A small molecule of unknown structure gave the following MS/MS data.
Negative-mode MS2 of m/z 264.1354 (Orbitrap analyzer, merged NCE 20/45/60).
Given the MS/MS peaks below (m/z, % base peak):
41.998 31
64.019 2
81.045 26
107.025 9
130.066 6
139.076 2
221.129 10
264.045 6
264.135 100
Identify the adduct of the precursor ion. [M-H]-
Neutral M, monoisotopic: 265.1426
Identify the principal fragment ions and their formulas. 221.129 C12H17N2O2-; 107.025 C5H3N2O-; 81.045 C4H5N2-; 41.998 CNO-
Neutral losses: CHNO (isocyanic acid) to 221.129
Which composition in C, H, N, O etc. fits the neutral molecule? C13H19N3O3
Anyone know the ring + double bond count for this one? 6
Predicted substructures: amide
Identify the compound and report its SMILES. CCC1CC(C(=O)Nc2c[nH]c(C(N)=O)c2)CCO1
